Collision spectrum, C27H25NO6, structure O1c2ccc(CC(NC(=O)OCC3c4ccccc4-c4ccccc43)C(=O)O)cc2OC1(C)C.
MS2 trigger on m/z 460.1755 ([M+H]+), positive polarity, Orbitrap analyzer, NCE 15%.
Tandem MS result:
179.0854 100
238.1073 85
221.0809 63
192.1018 7
220.0969 6
264.0859 2
